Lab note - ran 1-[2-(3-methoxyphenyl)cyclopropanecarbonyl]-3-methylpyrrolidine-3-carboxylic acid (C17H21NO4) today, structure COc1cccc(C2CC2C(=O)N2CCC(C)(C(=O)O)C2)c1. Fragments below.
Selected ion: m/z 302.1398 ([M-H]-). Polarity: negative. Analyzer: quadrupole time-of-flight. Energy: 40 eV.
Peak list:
strong (>30%): 258.148 190.087 147.081 132.058 117.072
medium (5-30%): 302.145 158.035 128.072
CCS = 171.9
